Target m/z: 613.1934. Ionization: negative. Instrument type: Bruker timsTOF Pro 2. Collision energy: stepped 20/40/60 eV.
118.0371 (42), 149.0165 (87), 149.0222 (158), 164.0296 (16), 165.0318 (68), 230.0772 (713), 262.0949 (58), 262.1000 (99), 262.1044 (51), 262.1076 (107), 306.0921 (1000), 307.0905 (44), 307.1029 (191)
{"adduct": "[2M-H]-", "formula": "C14H17N3O3S", "groups": "carboxylic acid, methoxy, pyrrolidine, thiophene, pyrimidine", "smiles": "COCC1(C(=O)O)CCN(c2ncnc3c(C)csc23)C1"}
